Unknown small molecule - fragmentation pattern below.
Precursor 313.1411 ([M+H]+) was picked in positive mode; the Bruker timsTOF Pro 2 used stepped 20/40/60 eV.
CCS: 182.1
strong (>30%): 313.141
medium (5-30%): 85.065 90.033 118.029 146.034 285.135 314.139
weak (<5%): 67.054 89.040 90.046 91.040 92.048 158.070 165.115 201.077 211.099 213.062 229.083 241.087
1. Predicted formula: C15H16N6O2
2. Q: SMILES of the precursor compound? O=C(Nc1cnn(CC2CCCO2)c1)c1ccc2[nH]nnc2c1
3. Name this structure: N-{1-[(oxolan-2-yl)methyl]-1H-pyrazol-4-yl}-1H-1,2,3-benzotriazole-5-carboxamide
